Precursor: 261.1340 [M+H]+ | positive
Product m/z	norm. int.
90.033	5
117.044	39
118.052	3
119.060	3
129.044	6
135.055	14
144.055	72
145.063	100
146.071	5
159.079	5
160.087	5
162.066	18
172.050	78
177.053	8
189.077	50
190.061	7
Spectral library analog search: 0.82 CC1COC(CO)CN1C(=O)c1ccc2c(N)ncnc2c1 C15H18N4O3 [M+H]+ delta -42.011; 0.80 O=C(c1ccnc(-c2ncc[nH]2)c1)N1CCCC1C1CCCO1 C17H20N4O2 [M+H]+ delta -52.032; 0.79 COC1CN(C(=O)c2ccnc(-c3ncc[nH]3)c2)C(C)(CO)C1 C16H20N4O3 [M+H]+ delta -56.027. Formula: C13H16N4O2. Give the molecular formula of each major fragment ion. 172.050 C9H6N3O+, 145.063 C8H7N3+, 144.055 C8H6N3+. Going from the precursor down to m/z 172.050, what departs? C4H11NO. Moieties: amide; alcohol; benzene ring; pyrimidine. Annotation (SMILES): CCC(CO)NC(=O)c1ccc2c(N)ncnc2c1. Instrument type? Orbitrap ID-X. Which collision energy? 60% (normalized).
